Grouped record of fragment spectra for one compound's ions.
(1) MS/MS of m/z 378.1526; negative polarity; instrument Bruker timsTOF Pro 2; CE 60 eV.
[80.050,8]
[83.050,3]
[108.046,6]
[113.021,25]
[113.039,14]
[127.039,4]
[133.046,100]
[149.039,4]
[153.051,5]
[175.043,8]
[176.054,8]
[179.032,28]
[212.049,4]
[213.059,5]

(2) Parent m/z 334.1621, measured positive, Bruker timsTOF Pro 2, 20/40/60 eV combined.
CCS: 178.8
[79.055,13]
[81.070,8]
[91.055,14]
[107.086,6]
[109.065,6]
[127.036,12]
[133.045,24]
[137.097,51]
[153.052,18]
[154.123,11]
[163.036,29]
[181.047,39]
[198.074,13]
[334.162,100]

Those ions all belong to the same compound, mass 333.1544 from 378.1526 as [M+HCOO]-, 333.1548 from 334.1621 as [M+H]+.
- Formula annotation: C19H21F2NO2
- MS2 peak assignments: from the [M+HCOO]- precursor, 179.032 C10H5F2O-; 133.046 C9H6F-; 113.039 C9H5-; 113.021 C6H3F2-; 80.050 C5H6N-
- Resolved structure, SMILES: O=C(NC1C2CCOC2C12CCC2)C1CC1c1cccc(F)c1F
